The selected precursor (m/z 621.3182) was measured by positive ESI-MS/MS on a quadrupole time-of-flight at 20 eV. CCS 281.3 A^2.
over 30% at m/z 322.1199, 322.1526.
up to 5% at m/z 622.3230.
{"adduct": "[2M+Na]+", "neutral_mass": "299.1634", "formula": "C17H21N3O2", "precursor_ion": "C34H42N6NaO4+", "fragments": "322.1526 C17H21N3NaO2+"}
